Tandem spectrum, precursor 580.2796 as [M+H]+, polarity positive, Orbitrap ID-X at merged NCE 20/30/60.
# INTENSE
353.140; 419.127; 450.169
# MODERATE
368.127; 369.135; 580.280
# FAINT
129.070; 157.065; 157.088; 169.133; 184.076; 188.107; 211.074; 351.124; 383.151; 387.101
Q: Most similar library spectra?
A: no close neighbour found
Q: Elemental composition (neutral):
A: C30H38ClN7O3
Q: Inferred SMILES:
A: CNC(=O)c1ccccc1Nc1nc(Nc2ccc3c(c2OC)CCCC(N2CCN(CCO)CC2)C3)ncc1Cl
